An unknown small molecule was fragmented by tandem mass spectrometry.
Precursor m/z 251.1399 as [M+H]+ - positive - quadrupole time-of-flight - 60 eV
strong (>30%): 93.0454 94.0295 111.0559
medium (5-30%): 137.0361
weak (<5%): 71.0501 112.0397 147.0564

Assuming [M+H]+, subtracting the adduct gives 251.1399 - 1.0073 = 250.1326 Da for the neutral.
For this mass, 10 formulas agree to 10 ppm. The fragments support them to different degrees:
C11H23O4P -3.1 ppm, 63%
C13H18N2O3 +3.5 ppm, 100%
C11H15FN6 -6.4 ppm, 94%
C7H19N6O2P +7.6 ppm, 43%
The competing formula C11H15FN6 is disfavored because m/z 137.0361, explained by C13H18N2O3 as C6H5N2O2+, is not a subformula ion of it.
Taking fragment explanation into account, C13H18N2O3 ranks highest (+3.5 ppm; RDBE 6).
Diagnostic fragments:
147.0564 C8H7N2O+, loss of C5H12O2
137.0361 C6H5N2O2+, loss of C7H14O
112.0397 C5H6NO2+, loss of C8H13NO
111.0559 C5H7N2O+, loss of C8H12O2
94.0295 C5H4NO+, loss of C8H15NO2
93.0454 C5H5N2+, loss of C8H14O3
The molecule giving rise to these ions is CCC1OCCCC1C(=O)Nc1ncccc1O (C13H18N2O3).
